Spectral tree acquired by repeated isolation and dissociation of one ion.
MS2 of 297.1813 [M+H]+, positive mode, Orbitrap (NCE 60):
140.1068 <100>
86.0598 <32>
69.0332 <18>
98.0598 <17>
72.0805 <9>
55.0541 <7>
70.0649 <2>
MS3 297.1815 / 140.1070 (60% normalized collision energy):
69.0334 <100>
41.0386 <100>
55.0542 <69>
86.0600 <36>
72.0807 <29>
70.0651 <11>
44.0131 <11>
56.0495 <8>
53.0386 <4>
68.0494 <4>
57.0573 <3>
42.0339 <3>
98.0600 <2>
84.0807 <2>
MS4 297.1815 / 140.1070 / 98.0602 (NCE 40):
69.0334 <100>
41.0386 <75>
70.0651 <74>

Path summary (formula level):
C15H25N2O4+, minus C7H11NO3 gives C8H14NO+, minus C3H6 gives C5H8NO+
1. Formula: C15H24N2O4
2. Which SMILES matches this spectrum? CC(C)C(C(=O)N1CC2COCC(C1)O2)N1CCCC1=O
